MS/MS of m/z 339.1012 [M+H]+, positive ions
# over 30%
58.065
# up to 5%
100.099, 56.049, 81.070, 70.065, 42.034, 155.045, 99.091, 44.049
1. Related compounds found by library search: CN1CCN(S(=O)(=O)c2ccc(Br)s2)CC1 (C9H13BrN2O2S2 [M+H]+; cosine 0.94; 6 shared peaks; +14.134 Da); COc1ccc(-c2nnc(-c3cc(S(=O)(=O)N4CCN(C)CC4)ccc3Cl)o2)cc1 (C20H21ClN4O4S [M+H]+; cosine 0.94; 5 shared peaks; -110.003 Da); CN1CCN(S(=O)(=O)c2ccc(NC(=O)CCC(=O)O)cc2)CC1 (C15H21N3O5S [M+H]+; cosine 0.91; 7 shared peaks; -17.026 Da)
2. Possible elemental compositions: C15H18N2O5S (+0.8 ppm), C14H16FN4O3P (-1.4 ppm), C17H15N4O2P (+2.0 ppm), C10H13F3N6O4 (-3.3 ppm), C20H15FO4 (-4.5 ppm); 51 CHNOPSFCl formulas within 5 ppm
3. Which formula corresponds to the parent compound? C15H18N2O5S
4. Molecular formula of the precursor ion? C15H19N2O5S+
5. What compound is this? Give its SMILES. Cc1c(C(=O)O)oc2ccc(S(=O)(=O)N3CCN(C)CC3)cc12
6. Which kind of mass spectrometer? Orbitrap ID-X
7. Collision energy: NCE 60
